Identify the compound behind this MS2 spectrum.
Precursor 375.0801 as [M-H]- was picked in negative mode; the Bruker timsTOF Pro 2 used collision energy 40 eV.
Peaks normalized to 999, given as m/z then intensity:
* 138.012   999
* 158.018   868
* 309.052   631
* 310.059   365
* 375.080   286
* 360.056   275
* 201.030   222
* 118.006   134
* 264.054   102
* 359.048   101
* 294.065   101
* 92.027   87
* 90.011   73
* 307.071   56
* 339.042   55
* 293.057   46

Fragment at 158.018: C7H4F2O2-. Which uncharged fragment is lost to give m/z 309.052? C2H4F2. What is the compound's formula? C18H14F2N2O5. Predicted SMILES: COc1cc(C(=O)Nc2ccc3c(c2)C(=O)N(C)C3=O)ccc1OC(F)F.
